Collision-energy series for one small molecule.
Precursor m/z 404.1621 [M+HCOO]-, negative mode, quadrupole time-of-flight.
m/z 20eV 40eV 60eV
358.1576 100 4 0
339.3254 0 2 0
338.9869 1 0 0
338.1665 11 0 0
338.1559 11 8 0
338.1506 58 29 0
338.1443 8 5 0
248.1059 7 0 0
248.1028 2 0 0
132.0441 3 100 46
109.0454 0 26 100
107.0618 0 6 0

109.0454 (C7H6F-) becomes the base peak at high energy, while 358.1576 (C19H21FN3O3-) holds that role at low energy.
FRAGMENTS: 358.1576 C19H21FN3O3-; 338.1506 C19H20N3O3-; 132.0441 C8H6NO-; 109.0454 C7H6F-
FORMULA: C19H22FN3O3
SMILES: n1c(C2CC2)noc1C1CC(O)C(CNC(=O)Cc2ccccc2F)C1
